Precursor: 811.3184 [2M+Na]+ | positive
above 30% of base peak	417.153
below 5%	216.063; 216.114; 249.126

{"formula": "C21H22N4O4", "smiles": "c1(NC(=O)CN(CC)CC(=O)Nc2ccc3c(c2)OCCO3)cccc(C#N)c1", "instrument": "Bruker timsTOF Pro 2", "collision_energy": "60 eV", "ccs": "274.2"}
